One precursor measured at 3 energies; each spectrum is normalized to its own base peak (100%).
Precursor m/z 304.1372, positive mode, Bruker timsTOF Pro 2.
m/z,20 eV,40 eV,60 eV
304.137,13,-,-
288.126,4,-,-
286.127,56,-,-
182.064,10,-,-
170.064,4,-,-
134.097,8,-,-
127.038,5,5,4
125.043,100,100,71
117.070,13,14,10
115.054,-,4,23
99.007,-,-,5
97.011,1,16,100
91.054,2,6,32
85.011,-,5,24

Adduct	[M+H]+
Fragments	286.127 C17H20NOS+; 125.043 C7H9S+; 117.070 C9H9+; 115.054 C9H7+; 91.054 C7H7+; 85.011 C4H5S+
Formula	C17H21NO2S
Smiles	CC(C)(C(=O)NCC(O)Cc1ccccc1)c1cccs1
